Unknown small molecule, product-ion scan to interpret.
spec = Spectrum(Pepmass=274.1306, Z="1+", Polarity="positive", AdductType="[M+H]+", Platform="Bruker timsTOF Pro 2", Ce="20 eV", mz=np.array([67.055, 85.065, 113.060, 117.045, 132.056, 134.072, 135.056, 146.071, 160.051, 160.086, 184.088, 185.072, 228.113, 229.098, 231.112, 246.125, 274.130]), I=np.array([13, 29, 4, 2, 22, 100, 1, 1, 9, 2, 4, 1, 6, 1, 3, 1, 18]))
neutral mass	273.1226
precursor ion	C13H16N5O2+
fragments	113.060 C6H9O2+, 85.065 C5H9O+, 67.055 C5H7+
formula	C13H15N5O2
rdbe	9
groups	amide, benzene ring
smiles	O=C(Nc1cccc(-n2cnnn2)c1)C1CCOCC1
